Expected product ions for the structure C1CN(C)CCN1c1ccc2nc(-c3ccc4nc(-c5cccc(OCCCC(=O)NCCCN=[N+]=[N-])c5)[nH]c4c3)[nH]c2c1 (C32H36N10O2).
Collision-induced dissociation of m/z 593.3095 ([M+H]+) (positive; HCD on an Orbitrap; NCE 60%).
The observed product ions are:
peak_mz,Abund,label
465.2358,18,
437.2076,16,C26H25N6O+
425.2081,100,C25H25N6O+
396.2067,69,
368.1507,54,C22H18N5O+
366.1352,23,C22H16N5O+
354.1357,30,C21H16N5O+
326.1160,15,
131.0599,18,
86.0596,22,C4H8NO+
72.0805,15,C4H10N+
70.0648,19,C4H8N+
56.0492,75,C3H6N+
